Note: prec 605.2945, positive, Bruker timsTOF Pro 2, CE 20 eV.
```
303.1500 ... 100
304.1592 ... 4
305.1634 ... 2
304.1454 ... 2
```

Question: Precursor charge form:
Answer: [2M+H]+
Question: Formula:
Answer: C17H19FN2O2
Question: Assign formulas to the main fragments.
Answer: 303.1500 C17H20FN2O2+
